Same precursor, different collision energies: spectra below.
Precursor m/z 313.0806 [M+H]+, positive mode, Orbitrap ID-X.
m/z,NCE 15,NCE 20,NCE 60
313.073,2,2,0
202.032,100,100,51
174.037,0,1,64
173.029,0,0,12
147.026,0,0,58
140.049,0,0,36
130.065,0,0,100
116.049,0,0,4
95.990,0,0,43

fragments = 202.032 C11H8NOS+; 174.037 C10H8NS+; 173.029 C10H7NS+; 95.990 C4H2NS+
formula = C17H13FN2OS
smiles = Nc1sc(-c2ccccc2)cc1C(=O)Nc1ccc(F)cc1
